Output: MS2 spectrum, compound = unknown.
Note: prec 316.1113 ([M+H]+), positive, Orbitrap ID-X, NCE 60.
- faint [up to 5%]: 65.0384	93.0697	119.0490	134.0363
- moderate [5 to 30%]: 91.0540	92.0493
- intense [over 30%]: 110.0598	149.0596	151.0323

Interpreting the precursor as [M+H]+ gives M = 316.1113 - 1.0073, i.e. 315.1040 Da.
Neutral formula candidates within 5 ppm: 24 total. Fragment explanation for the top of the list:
C16H17N3O2S -0.4 ppm, 100%
C15H19ClFNO3 +0.9 ppm, 100%
C14H19FNO4P +1.4 ppm, 100%
C11H18ClN7S +2.3 ppm, 83%
C13H18FN3O3S -4.0 ppm, 100%
Rather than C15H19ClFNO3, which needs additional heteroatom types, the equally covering C16H17N3O2S is selected (-0.4 ppm, RDBE 10).
Here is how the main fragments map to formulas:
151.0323 C7H7N2S+, loss of C9H11NO2
149.0596 C9H9O2+, loss of C7H9N3S
92.0493 C6H6N+, loss of C10H12N2O2S
91.0540 C7H7+, loss of C9H11N3O2S
Verdict: COc1c(C)cccc1C(=O)NC(=S)Nc1cccc(C)n1 (formula C16H17N3O2S).
Other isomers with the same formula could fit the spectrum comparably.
